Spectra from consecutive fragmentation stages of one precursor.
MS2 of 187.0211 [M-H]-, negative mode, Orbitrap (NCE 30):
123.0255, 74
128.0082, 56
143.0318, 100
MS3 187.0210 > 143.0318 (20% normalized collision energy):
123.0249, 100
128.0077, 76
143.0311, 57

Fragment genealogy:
C8H5F2O3- -(CO2)-> C7H5F2O-
formula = C8H6F2O3
name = 2,6-Difluoro-3-methoxybenzoic acid
smiles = COc1ccc(F)c(C(=O)O)c1F
